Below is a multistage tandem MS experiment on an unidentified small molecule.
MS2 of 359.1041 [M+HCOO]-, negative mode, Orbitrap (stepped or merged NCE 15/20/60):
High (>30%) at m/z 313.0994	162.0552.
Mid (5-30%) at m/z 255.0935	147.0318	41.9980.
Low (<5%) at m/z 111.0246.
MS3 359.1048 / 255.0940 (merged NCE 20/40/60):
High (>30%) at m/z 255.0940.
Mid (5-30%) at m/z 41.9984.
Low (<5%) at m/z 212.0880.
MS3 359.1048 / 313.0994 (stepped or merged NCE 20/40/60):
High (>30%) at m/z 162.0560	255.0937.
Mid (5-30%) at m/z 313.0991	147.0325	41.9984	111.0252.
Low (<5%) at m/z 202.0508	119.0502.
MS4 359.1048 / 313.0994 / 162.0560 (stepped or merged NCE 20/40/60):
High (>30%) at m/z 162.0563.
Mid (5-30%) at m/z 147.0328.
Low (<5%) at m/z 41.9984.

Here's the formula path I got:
C18H16FN2O5-, minus C3H4O4 gives C15H12FN2O-
C18H16FN2O5-, minus CH2O2 gives C17H14FN2O3-, minus C8H6FNO gives C9H8NO2-
{"formula": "C17H15FN2O3", "smiles": "O=C(COc1cccc2c1CCNC2=O)Nc1ccc(F)cc1"}
